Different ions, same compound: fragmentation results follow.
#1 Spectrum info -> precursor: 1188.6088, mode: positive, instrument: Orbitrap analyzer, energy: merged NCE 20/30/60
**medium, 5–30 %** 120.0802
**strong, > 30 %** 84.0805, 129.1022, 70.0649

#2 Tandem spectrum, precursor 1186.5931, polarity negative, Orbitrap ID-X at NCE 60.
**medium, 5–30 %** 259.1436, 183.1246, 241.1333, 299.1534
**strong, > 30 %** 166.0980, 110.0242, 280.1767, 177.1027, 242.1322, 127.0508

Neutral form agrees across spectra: 1187.6015 from 1188.6088 as [M+H]+, 1187.6004 from 1186.5931 as [M-H]-.
1. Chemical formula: C54H85N13O15S
2. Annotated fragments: from the [M-H]- precursor, 127.0508 C5H7N2O2-, 110.0242 C5H4NO2-
3. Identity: Eledoisin
4. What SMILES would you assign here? C(=O)(NC(CCSC)C(N)=O)C(CC(C)C)NC(=O)CNC(=O)C(NC(=O)C(Cc1ccccc1)NC(=O)C(C)NC(=O)C(CC(=O)O)NC(=O)C(CCCCN)NC(=O)C(CO)NC(=O)C1CCCN1C(=O)C1CCC(=O)N1)C(C)CC
